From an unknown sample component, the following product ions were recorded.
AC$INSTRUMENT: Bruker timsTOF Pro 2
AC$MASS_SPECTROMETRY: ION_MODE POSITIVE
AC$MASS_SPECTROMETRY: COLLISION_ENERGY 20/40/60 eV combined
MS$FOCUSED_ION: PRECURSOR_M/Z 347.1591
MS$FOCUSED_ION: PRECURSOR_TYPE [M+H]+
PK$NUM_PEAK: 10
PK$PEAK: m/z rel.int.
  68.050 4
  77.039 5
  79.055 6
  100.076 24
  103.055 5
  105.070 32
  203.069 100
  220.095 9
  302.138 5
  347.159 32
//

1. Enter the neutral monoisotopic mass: 346.1504
2. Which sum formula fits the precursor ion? C16H22F3N2O3+
3. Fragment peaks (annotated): 302.138 C15H19F3NO2+, 220.095 C10H13F3NO+, 203.069 C10H10F3O+, 105.070 C8H9+, 103.055 C8H7+, 100.076 C5H10NO+, 79.055 C6H7+, 77.039 C6H5+
4. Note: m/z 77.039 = C6H5+
5. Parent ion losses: CH3NO (formamide (or NH3 + CO)) to 302.138
6. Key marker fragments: 77.039 = phenyl
7. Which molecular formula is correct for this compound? C16H21F3N2O3
8. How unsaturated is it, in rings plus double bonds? 6
9. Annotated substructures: amide; methoxy; secondary amine; benzene ring; pyrrolidine; trifluoromethyl
10. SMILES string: COC1CNC(C(=O)NCc2ccc(C)cc2OCC(F)(F)F)C1
11. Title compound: (2S,4S)-4-methoxy-N-{[4-methyl-2-(2,2,2-trifluoroethoxy)phenyl]methyl}pyrrolidine-2-carboxamide
